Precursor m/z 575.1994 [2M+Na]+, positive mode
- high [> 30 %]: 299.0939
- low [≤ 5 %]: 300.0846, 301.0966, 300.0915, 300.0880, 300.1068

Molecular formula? C13H16N4OS
Peak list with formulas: 299.0939 C13H16N4NaOS+
Instrument: Bruker timsTOF Pro 2
CE: 20 eV
